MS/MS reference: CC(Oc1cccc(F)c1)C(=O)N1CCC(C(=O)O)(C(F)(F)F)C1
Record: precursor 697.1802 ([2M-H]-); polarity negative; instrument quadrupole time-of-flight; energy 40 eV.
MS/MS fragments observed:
111.026 71
137.041 190
165.035 224
182.062 999
212.070 79
Collision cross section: 241.7
